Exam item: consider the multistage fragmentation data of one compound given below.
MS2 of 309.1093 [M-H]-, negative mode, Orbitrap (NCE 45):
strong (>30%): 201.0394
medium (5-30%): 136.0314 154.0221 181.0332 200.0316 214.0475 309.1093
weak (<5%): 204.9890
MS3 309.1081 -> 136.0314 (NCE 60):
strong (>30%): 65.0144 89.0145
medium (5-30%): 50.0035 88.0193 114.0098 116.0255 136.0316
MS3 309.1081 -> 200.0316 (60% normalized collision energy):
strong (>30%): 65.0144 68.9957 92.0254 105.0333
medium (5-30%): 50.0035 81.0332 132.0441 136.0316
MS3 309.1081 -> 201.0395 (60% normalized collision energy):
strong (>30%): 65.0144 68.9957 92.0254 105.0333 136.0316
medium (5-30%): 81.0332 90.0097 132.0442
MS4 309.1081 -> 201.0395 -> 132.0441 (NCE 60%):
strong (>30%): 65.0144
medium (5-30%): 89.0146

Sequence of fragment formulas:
C13H12F3N6- -(C6H8N2)-> C7H4F3N4- -(CF3)-> C6H4N4-
1. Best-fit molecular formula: C13H13F3N6
2. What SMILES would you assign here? Cn1cc(CCNc2nccn3nc(C(F)(F)F)cc23)cn1
